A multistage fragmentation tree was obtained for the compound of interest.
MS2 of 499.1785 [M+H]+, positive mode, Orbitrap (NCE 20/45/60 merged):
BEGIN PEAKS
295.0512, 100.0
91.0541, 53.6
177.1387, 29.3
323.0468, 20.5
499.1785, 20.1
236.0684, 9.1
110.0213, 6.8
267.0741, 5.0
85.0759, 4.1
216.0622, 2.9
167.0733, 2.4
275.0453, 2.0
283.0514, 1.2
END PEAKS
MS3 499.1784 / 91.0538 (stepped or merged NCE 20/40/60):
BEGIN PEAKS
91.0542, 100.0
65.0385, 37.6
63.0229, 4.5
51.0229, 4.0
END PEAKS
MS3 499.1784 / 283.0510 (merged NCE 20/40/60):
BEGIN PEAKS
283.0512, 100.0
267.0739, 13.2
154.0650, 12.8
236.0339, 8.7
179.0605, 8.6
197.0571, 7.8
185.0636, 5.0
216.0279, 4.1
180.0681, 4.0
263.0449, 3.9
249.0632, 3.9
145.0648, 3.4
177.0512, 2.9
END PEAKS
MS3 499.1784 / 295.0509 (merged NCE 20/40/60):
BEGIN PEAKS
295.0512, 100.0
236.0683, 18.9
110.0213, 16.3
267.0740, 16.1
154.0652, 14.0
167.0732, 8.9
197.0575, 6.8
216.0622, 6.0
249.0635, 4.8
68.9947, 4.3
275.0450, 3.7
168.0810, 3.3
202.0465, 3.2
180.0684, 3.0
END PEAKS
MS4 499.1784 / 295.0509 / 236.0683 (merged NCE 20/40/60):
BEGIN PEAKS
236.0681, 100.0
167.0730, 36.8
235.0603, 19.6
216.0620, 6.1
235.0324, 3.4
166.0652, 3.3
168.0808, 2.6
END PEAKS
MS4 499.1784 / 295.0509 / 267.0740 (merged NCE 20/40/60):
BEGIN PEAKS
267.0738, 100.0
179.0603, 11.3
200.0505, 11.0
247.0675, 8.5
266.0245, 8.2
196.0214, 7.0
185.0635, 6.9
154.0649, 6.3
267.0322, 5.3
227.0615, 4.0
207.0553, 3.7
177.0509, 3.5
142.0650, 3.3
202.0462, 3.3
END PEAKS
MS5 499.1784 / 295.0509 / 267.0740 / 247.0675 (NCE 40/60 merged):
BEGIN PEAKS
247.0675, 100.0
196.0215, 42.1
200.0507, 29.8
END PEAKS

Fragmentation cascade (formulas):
C26H26F3N4OS+, minus C19H19F3N4OS gives C7H7+
C26H26F3N4OS+, minus C13H16N2O gives C13H10F3N2S+
C26H26F3N4OS+, minus C12H16N2O gives C14H10F3N2S+, minus CHNS gives C13H9F3N+
Neutral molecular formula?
C26H25F3N4OS
Any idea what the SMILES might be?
C1CN(Cc2ccccc2)CCN1C(=O)CSc1nc2c(c(C(F)(F)F)n1)CCc1ccccc1-2
